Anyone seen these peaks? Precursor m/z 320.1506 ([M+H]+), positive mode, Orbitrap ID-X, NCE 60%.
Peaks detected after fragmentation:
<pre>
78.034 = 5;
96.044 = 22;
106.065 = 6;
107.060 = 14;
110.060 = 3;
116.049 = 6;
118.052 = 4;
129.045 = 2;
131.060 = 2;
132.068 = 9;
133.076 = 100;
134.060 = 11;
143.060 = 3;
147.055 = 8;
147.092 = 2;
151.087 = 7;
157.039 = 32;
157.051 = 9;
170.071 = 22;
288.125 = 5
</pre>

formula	C18H17N5O
smiles	CN(C(=O)c1ccc2nccnc2c1)C1CN(c2ccccn2)C1
